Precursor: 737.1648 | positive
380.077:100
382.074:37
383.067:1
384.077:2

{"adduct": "[2M+Na]+", "neutral_mass": "357.0880", "formula": "C18H16ClN3O3", "fragments": "380.077 C18H16ClN3NaO3+", "instrument": "Bruker timsTOF Pro 2", "collision_energy": "20/40/60 eV combined", "ccs": "262.6"}
